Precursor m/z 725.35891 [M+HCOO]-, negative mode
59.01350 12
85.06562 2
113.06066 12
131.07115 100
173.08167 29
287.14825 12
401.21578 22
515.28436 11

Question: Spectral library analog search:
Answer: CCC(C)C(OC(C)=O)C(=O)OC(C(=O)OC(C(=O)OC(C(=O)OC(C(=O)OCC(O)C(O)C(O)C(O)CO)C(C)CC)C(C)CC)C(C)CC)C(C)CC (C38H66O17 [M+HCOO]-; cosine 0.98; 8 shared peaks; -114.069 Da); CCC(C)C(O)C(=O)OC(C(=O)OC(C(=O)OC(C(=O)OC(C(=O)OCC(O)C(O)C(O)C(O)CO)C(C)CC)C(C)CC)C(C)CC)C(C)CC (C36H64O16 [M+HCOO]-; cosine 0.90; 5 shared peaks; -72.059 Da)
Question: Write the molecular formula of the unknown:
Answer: C32H56O15
Question: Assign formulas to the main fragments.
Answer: 515.28436 C26H43O10-, 401.21578 C20H33O8-, 287.14825 C14H23O6-, 173.08167 C8H13O4-, 131.07115 C6H11O3-, 113.06066 C6H9O2-, 59.01350 C2H3O2-
Question: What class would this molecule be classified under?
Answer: Depsipeptides
Question: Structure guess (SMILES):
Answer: CCC(C)C(OC(C)=O)C(=O)OC(C(=O)OC(C(=O)OC(C(=O)OCC(O)C(O)C(O)C(O)CO)C(C)CC)C(C)CC)C(C)CC
Question: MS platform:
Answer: Orbitrap ID-X
Question: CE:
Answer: NCE 15/20/60 merged
